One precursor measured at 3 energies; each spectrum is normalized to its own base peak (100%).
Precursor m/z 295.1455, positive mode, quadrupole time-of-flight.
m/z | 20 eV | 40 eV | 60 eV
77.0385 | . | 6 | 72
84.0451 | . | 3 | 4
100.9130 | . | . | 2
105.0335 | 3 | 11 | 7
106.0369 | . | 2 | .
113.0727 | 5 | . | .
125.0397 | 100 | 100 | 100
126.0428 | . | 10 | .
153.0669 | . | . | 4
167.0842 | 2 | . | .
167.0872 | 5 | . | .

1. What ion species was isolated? [M+H]+
2. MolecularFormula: C15H19FN2O3
3. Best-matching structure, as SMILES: CC(C)Oc1ccc(CNC(=O)C2CCC(=O)N2)cc1F
4. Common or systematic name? N-{[3-fluoro-4-(propan-2-yloxy)phenyl]methyl}-5-oxopyrrolidine-2-carboxamide
